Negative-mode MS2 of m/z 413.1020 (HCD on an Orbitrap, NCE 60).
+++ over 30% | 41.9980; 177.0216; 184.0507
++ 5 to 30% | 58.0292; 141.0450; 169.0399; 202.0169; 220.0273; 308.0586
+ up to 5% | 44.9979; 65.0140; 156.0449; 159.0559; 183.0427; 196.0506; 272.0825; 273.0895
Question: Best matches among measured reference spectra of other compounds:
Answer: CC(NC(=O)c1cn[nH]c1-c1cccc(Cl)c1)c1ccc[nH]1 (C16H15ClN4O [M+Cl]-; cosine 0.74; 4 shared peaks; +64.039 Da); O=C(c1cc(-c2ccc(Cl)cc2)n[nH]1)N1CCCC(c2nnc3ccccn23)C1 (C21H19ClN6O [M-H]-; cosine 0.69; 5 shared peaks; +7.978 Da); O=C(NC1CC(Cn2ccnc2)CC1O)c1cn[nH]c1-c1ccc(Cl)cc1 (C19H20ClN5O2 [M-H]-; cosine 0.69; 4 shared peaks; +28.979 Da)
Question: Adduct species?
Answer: [M+HCOO]-
Question: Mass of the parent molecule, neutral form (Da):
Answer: 368.1040
Question: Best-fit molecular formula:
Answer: C19H17ClN4O2
Question: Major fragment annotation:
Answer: 308.0586 C17H11ClN3O-; 220.0273 C10H7ClN3O-; 202.0169 C10H5ClN3-; 169.0399 C10H5N2O-; 58.0292 C2H4NO-; 41.9980 CNO-
Question: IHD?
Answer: 13
Question: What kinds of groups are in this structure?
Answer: amide, benzene ring, pyrazole, aryl chloride
Question: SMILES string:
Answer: c1(C(CC(N)=O)NC(=O)c2cn[nH]c2-c2ccccc2Cl)ccccc1
